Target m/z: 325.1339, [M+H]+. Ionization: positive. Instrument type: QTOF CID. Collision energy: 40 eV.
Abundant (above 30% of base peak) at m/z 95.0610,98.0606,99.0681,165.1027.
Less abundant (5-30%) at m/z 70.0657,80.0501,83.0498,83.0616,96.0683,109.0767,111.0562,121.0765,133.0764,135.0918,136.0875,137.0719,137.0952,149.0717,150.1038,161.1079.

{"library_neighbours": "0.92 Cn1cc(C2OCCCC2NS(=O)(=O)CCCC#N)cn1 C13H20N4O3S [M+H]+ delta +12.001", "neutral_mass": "324.1256", "candidate_formulas": "C14H20N4O3S (+3.1 ppm), C16H18F2N2O3 (-5.9 ppm), C15H21N2O4P (+8.4 ppm), C11H21F5N2OS (-8.8 ppm); 49 CHNOPSFCl formulas within 10 ppm", "formula": "C14H20N4O3S", "fragments": "165.1027 C9H13N2O+; 98.0606 C5H8NO+; 95.0610 C5H7N2+", "rdbe": "7", "smiles": "Cn1cc(C2OCCCC2NS(=O)(=O)CC2(C#N)CC2)cn1"}
